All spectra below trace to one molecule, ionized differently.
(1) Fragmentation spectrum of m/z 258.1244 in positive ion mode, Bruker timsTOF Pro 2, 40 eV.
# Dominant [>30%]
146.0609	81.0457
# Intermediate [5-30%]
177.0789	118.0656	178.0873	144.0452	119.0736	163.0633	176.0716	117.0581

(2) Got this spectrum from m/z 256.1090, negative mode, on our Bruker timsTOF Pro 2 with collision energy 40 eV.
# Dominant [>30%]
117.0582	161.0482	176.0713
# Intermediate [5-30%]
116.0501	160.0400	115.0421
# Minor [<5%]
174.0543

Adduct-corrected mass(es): 257.1171 from 258.1244 as [M+H]+, 257.1163 from 256.1090 as [M-H]-.
Formula: C14H15N3O2
Fragments: from the [M+H]+ precursor, 178.0873 C10H12NO2+; 177.0789 C10H11NO2+; 146.0609 C9H8NO+; 118.0656 C8H8N+; 81.0457 C4H5N2+
Smiles: COC(=O)c1ccc2c(c1)CCN2Cc1cc[nH]n1
